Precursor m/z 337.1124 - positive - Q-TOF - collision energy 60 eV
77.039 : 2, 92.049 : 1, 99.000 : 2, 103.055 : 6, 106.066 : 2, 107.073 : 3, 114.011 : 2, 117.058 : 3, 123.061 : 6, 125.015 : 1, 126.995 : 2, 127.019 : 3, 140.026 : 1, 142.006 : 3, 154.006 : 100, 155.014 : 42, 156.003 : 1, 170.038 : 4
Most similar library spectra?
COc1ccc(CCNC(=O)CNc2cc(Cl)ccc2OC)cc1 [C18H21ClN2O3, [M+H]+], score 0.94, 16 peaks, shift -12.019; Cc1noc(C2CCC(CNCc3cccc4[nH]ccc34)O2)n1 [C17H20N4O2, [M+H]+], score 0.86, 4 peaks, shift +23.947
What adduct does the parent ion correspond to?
[M+H]+
What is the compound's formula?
C17H18ClFN2O2
Canonical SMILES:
COc1ccc(Cl)cc1NCC(=O)NCCc1ccc(F)cc1
